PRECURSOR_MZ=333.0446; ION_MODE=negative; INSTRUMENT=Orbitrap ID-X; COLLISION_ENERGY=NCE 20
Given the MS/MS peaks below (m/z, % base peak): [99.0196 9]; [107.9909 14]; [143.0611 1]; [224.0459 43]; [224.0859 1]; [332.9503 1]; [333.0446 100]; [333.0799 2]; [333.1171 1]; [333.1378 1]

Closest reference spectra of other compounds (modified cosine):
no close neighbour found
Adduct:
[M-H]-
Which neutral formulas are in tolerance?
C17H10N4O2S (-1.7 ppm), C12H16ClF4O2P (+1.9 ppm), C10H16F2O8S (-4.5 ppm); 49 CHNOPSFCl formulas within 5 ppm
What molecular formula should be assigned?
C17H10N4O2S
Annotated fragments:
224.0459 C12H6N3O2-; 107.9909 C5H2NS-
Anyone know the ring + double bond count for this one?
15
Structure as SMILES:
N#Cc1ccsc1C(=O)Nc1ccc2nc(-c3ccco3)[nH]c2c1
